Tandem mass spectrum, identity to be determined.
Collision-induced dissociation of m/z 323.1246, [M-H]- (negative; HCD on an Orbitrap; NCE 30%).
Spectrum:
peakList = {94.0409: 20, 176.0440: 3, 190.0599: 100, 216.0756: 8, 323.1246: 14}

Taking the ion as [M-H]-, the neutral mass is 323.1246 + 1.0073 = 324.1319 Da.
Taking C14H15F3N6 from the 23 candidates at 5 ppm (+2.6 ppm error, RDBE 9).
Given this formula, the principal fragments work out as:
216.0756 C9H9F3N3-, loss of C5H5N3
190.0599 C7H7F3N3-, loss of C7H7N3
94.0409 C4H4N3-, loss of C10H10F3N3
Bond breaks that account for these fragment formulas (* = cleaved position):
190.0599 *N(C)c1cc(C(F)(F)F)nc(C)n1
94.0409 *N(*)c1cnccn1
The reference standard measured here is N,2-dimethyl-N-[1-(pyrazin-2-yl)azetidin-3-yl]-6-(trifluoromethyl)pyrimidin-4-amine, C14H15F3N6, Cc1nc(N(C)C2CN(c3cnccn3)C2)cc(C(F)(F)F)n1.
